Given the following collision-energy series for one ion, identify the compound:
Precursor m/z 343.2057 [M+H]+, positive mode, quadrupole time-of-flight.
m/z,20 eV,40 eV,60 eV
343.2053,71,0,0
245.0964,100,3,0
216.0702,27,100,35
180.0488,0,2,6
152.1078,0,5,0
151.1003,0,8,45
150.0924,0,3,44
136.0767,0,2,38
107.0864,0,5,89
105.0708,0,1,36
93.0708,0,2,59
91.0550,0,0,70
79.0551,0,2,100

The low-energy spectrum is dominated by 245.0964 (C10H17N2O3S+), the high-energy spectrum by 79.0551 (C6H7+).
Peak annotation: 245.0964 C10H17N2O3S+, 216.0702 C9H14NO3S+, 151.1003 C9H13NO+, 150.0924 C9H12NO+, 136.0767 C8H10NO+, 107.0864 C8H11+, 105.0708 C8H9+, 93.0708 C7H9+
MolecularFormula: C17H30N2O3S
Tentative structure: CC1(C)C(CNC(=O)N2CCCC3(CCS(=O)(=O)C3)C2)C1(C)C
